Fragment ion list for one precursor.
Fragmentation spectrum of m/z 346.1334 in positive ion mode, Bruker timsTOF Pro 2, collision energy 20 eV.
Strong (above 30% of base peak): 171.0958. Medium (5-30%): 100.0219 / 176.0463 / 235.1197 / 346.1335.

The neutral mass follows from [M+H]+ as 346.1334 - 1.0073 = 345.1261 Da.
65 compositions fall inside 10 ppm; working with C16H19N5O2S (+0.5 ppm; RDBE 10).
Fragment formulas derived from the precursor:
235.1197 C11H15N4O2+, loss of C5H5NS
176.0463 C8H6N3O2+, loss of C8H14N2S
171.0958 C8H15N2S+, loss of C8H5N3O2
100.0219 C4H6NS+, loss of C12H14N4O2
Interpreted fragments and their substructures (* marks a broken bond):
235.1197 *N(C(=O)c1cnc2c(cnn2C)c1O)C(C)C
176.0463 *C(=O)c1cnc2c(cnn2C)c1O
171.0958 *N(CCc1nccs1)C(C)C
100.0219 *Cc1nccs1
The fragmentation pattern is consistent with CC(C)N(CCc1nccs1)C(=O)c1cnc2c(cnn2C)c1O, formula C16H19N5O2S.
